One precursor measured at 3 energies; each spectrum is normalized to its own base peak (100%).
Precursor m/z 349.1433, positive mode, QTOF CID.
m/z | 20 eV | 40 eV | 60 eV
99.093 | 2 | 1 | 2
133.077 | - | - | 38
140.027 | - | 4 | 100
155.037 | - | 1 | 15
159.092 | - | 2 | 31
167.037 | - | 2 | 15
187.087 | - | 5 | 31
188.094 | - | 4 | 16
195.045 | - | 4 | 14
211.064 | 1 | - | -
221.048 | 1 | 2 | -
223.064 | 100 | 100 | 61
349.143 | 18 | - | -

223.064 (C11H12ClN2O+) rules the low-energy spectrum, and 140.027 (C7H7ClN+) rules the high-energy one.
ADDUCT: [M+H]+
FRAGMENTS: 223.064 C11H12ClN2O+; 187.087 C11H11N2O+; 167.037 C8H8ClN2+; 159.092 C10H11N2+; 155.037 C7H8ClN2+; 140.027 C7H7ClN+
FORMULA: C17H21ClN4O2
SMILES: CC(C)Cc1noc(CNc2cc(N3CCCC3=O)ccc2Cl)n1
